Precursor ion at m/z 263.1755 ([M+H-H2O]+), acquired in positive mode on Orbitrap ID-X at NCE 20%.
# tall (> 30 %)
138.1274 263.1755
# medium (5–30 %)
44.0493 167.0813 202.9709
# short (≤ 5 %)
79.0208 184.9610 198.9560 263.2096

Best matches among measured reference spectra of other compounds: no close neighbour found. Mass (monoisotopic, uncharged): 280.1787. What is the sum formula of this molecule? C15H24N2O3. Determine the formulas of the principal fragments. 167.0813 C8H11N2O2+, 138.1274 C9H16N+, 44.0493 C2H6N+. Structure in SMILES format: CC(C)(O)C1CCN(Cc2noc3c2COCC3)CC1.
